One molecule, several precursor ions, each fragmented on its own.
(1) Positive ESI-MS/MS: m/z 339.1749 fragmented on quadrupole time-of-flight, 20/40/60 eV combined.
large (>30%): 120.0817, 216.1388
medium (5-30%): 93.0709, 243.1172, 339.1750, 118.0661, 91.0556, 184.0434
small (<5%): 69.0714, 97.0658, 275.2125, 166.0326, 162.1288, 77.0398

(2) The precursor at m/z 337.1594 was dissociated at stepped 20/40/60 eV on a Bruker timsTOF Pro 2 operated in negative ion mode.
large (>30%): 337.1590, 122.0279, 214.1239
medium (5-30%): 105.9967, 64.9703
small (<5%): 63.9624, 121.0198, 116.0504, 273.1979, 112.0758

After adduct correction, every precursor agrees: 338.1676 from 339.1749 as [M+H]+, 338.1667 from 337.1594 as [M-H]-.
Question: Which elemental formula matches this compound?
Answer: C17H26N2O3S
Question: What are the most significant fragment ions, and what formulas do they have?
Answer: from the [M-H]- precursor, 214.1239 C14H16NO-, 122.0279 C3H8NO2S-, 105.9967 C2H4NO2S-, 64.9703 HO2S-, 63.9624 O2S-
Question: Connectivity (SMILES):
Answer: CC(C)NS(=O)(=O)Cc1ccccc1CNC(=O)C1CCCC1
Question: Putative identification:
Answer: N-[(2-{[(propan-2-yl)sulfamoyl]methyl}phenyl)methyl]cyclopentanecarboxamide
